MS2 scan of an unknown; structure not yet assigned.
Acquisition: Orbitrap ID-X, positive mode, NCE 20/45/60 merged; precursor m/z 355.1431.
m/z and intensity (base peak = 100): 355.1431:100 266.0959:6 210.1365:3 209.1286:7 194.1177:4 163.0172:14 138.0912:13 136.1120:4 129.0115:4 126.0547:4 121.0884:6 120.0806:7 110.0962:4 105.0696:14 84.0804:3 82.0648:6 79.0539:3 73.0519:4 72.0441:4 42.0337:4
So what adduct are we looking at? [M+H]+. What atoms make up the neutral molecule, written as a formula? C15H22N4O4S. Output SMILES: CN1CC2(CC3CCC(C2)N3S(=O)(=O)c2cn(C)cn2)OCC1=O.
